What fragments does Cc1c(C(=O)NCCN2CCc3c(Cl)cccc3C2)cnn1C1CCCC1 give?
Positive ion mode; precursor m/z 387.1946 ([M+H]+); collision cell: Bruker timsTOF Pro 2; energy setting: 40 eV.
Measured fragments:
Product m/z	109.0400	152.0824	177.1029	194.0734	220.1449
norm. int.	0.665	0.852	0.413	0.047	1.000
CCS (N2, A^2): 201.4
